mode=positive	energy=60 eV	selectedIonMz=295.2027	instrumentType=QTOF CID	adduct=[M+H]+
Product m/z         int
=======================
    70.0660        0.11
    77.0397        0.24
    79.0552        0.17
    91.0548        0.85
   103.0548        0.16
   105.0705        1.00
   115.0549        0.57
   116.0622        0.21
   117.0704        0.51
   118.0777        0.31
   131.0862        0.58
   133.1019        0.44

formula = C16H26N2O3
name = 1-[1-(2,6-dimethylphenyl)ethyl]-3-(1-hydroxy-4-methoxybutan-2-yl)urea
smiles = COCCC(CO)NC(=O)NC(C)c1c(C)cccc1C
